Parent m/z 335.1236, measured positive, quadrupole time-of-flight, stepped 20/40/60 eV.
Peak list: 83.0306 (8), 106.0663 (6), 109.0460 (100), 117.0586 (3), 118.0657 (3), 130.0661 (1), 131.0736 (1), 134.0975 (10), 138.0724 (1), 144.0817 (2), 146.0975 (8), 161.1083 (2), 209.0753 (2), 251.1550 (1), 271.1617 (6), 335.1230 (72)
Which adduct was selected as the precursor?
[M+H]+
Formula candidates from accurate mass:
C17H19FN2O2S (+3.6 ppm), C12H20ClFN6S (+6.1 ppm), C11H20Cl2N8 (-7.4 ppm), C22H19FS (-8.5 ppm); 77 CHNOPSFCl formulas within 10 ppm
Give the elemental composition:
C17H19FN2O2S
For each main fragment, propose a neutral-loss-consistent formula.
109.0460 C7H6F+
Key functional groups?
sulfonamide, benzene ring, pyridine, aryl fluoride
Molecular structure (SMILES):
O=S(=O)(Cc1ccccc1F)NCC1(c2ccccn2)CCC1
